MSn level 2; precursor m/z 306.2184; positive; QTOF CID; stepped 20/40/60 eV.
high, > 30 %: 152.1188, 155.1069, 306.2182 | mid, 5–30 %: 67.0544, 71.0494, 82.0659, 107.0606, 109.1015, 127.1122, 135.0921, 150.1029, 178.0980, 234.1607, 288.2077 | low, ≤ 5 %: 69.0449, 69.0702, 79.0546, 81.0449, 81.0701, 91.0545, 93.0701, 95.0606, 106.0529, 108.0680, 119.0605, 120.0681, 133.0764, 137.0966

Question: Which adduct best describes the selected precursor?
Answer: [M+H]+
Question: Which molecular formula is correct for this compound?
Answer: C17H27N3O2
Question: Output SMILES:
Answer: CC(C)C1OCCCC1C(=O)N1CCC(c2ncc[nH]2)CC1
Question: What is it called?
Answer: 4-(1H-imidazol-2-yl)-1-[2-(propan-2-yl)oxane-3-carbonyl]piperidine
